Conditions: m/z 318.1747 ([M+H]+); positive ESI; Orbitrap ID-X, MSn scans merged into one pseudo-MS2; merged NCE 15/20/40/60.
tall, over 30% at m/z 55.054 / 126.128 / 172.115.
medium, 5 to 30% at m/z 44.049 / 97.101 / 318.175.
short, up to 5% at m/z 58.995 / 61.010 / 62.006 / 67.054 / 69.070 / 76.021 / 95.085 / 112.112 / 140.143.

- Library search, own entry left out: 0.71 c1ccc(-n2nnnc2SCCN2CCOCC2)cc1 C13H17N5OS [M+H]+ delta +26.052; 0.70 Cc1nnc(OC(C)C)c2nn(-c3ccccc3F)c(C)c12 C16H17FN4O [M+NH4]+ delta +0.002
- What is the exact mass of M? 317.1674
- Proposed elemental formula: C16H23N5S
- Give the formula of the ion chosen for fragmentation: C16H24N5S+
- Major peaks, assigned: 172.115 C9H18NS+, 140.143 C9H18N+, 126.128 C8H16N+, 97.101 C7H13+, 95.085 C7H11+, 76.021 C2H6NS+, 55.054 C4H7+, 44.049 C2H6N+
- Elucidated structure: c1ccc(-n2nnnc2SCCNCC2CCCCC2)cc1
